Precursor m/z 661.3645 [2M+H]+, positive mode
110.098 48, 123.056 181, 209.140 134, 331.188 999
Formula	C16H22N6O2
Smiles	Cn1c(C2C(C3CC3)CCN2C(=O)CCc2c[nH]cn2)n[nH]c1=O
Instrument	Bruker timsTOF Pro 2
Collision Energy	stepped 20/40/60 eV
Ccs	245.1
